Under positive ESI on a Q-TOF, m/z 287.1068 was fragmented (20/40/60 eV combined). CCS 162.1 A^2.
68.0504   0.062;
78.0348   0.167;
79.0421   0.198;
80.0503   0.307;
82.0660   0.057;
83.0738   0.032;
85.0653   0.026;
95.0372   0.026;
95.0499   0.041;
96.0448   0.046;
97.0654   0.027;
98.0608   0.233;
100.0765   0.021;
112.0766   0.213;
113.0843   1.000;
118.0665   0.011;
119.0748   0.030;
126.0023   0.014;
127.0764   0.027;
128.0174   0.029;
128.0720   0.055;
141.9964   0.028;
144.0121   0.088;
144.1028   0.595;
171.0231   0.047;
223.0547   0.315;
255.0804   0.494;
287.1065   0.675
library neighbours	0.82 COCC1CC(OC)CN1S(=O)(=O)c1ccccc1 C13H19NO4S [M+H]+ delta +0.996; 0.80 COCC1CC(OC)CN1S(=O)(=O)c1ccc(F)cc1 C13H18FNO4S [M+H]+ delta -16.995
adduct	[M+H]+
formula	C12H18N2O4S
fragments	255.0804 C11H15N2O3S+, 223.0547 C10H11N2O2S+, 144.1028 C7H14NO2+, 113.0843 C6H11NO+, 112.0766 C6H10NO+, 98.0608 C5H8NO+, 80.0503 C5H6N+, 79.0421 C5H5N+
smiles	COCC1CC(OC)CN1S(=O)(=O)c1cccnc1
